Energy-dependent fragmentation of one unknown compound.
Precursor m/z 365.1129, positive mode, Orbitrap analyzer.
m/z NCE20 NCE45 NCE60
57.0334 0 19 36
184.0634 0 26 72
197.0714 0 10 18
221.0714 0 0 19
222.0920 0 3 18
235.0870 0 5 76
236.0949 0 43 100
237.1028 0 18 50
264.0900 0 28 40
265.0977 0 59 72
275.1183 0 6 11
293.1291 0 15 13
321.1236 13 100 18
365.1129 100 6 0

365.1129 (C20H17N2O5+) is most intense at low collision energy but is overtaken by 236.0949 (C15H12N2O+) at high collision energy.
{"adduct": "[M+H]+", "fragments": "321.1236 C19H17N2O3+; 293.1291 C18H17N2O2+; 275.1183 C18H15N2O+; 265.0977 C16H13N2O2+; 264.0900 C16H12N2O2+; 237.1028 C15H13N2O+; 236.0949 C15H12N2O+; 235.0870 C15H11N2O+", "formula": "C20H16N2O5", "class": "Alkaloids and derivatives / Camptothecins", "np_class": "Alkaloids; Tryptophan alkaloids", "smiles": "CCC1(O)C(=O)OCc2c1cc1n(c2=O)Cc2cc3cc(O)ccc3nc2-1", "name": "10-Hydroxycamptothecin"}
